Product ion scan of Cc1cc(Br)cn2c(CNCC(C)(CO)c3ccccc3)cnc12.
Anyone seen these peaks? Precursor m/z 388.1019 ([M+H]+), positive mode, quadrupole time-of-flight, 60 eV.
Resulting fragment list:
91.042 2
91.055 6 C7H7+
104.050 4
131.061 8 C8H7N2+
131.085 2 C10H11+
132.068 44 C8H8N2+
144.069 2 C9H8N2+
169.960 8
210.987 100 C8H8BrN2+
222.987 13 C9H8BrN2+
CCS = 179.9
